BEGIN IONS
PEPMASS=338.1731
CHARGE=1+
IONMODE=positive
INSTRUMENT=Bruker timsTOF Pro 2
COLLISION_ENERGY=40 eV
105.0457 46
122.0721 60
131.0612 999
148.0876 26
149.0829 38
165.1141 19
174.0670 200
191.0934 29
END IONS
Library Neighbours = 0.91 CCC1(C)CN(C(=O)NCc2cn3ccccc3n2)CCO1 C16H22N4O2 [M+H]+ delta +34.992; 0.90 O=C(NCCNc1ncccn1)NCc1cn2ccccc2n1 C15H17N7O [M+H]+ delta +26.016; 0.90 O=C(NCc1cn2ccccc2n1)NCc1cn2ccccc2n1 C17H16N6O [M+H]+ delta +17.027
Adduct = [M+H]+
Candidate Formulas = C17H19N7O (+2.1 ppm), C14H23N7OS (-7.9 ppm), C10H24N7O4P (+9.1 ppm), C11H23F4N3O4 (+9.9 ppm); 38 CHNOPSFCl formulas within 10 ppm
Formula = C17H19N7O
Fragments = 174.0670 C9H8N3O+; 131.0612 C8H7N2+; 122.0721 C6H8N3+
Rdbe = 12
Smiles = O=C(NCc1cn2ccccc2n1)N1CCN(c2ncccn2)CC1
